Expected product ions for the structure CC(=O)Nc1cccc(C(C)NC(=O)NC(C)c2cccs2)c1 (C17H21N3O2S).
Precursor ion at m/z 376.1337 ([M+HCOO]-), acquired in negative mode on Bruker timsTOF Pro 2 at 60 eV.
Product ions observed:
M/Z	Int.	assignment
82.9962	22	C4H3S-
92.0516	16	C6H6N-
118.0295	14	C7H4NO-
118.0663	54	C8H8N-
119.0646	6
126.0385	8	C6H8NS-
134.0623	6	C8H8NO-
135.0933	100	C8H11N2-
160.0774	87	C10H10NO-
161.0716	9	C9H9N2O-
161.0869	4
177.1030	42	C10H13N2O-
